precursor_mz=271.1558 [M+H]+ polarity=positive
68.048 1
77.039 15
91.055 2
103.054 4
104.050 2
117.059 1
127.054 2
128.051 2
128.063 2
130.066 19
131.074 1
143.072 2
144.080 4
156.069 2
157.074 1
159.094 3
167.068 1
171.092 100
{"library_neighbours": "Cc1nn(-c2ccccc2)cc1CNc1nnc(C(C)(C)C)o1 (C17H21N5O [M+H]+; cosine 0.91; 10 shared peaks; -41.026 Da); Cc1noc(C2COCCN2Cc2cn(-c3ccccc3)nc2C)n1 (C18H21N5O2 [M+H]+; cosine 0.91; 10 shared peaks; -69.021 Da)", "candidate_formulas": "C15H18N4O (+1.7 ppm), C13H23N2O2P (-4.4 ppm), C10H18F4N4 (+6.5 ppm), C9H20F2N4O3 (-6.7 ppm); 16 CHNOPSFCl formulas within 10 ppm", "formula": "C15H18N4O", "diagnostic_ions": "77.039 = phenyl", "name": "1-{[(3-methyl-1-phenyl-1H-pyrazol-4-yl)methyl]amino}cyclopropane-1-carboxamide", "smiles": "Cc1nn(-c2ccccc2)cc1CNC1(C(N)=O)CC1", "instrument": "Bruker timsTOF Pro 2", "collision_energy": "20/40/60 eV combined", "ccs": "163.5"}
